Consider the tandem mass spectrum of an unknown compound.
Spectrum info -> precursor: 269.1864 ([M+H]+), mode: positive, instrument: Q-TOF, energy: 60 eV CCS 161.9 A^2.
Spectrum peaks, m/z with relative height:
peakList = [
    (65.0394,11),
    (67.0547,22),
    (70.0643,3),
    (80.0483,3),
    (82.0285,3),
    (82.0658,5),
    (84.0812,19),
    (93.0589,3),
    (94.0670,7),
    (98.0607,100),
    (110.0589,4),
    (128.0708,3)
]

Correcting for [M+H]+, the parent compound comes out at 269.1864 - 1.0073 = 268.1791 Da.
Formula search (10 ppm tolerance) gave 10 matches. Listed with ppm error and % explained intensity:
C7H24N8OS -1.0 ppm, 16%
C14H24N2O3 +1.6 ppm, 100%
C12H26F2N2S +2.4 ppm, 16%
C7H21FN8O2 +7.4 ppm, 24%
C12H21FN6 -7.6 ppm, 44%
No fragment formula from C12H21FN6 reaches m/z 98.0607, yet C14H24N2O3 explains it as C5H8NO+.
Top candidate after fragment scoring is C14H24N2O3 at +1.6 ppm with RDBE 4.
Peak-by-peak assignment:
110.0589 C6H8NO+, loss of C8H17NO2
98.0607 C5H8NO+, loss of C9H17NO2
94.0670 C6H8N+, loss of C8H17NO3
93.0589 C6H7N+, loss of C8H18NO3
84.0812 C5H10N+, loss of C9H15NO3; tetrahydropyridinium (piperidine type)
82.0658 C5H8N+, loss of C9H17NO3
70.0643 C4H8N+, loss of C10H17NO3; pyrrolinium (proline/pyrrolidine immonium)
67.0547 C5H7+, loss of C9H18N2O3
65.0394 C5H5+, loss of C9H20N2O3
The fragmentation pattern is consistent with CC(C)OC(=O)C1CCN(C(=O)N2CCCC2)CC1, formula C14H24N2O3.
